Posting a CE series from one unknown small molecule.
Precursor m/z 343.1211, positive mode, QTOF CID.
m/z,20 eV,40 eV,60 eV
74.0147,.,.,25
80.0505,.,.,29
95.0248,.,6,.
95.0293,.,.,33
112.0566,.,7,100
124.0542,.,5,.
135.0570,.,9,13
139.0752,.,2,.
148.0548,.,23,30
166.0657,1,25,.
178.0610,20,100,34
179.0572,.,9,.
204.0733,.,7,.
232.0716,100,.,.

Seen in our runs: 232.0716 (C11H10N3O3+) tops the low-energy scan, 112.0566 (C6H7FN+) tops the high-energy scan.
Adduct: [M+H]+
Fragments: 232.0716 C11H10N3O3+, 178.0610 C8H8N3O2+, 148.0548 C9H7FN+, 112.0566 C6H7FN+, 95.0293 C6H4F+
Formula: C17H15FN4O3
Smiles: N#Cc1cn(C2CC2)c(=O)n(CCC(=O)Nc2cccc(F)c2)c1=O
